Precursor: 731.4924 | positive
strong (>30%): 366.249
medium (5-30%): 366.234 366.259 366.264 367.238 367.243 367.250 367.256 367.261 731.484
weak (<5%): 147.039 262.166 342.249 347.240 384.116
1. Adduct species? [2M+H]+
2. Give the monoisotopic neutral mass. 365.2427
3. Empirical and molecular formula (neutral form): C18H31N5O3
4. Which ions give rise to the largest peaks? 366.249 C18H32N5O3+, 262.166 C13H20N5O+
5. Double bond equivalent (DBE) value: 6
6. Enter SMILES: CCC(C)(O)CN1CC2(C1)CN(C(=O)CCc1nnc[nH]1)CC(C)(C)O2
7. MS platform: Bruker timsTOF Pro 2
8. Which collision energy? 20 eV
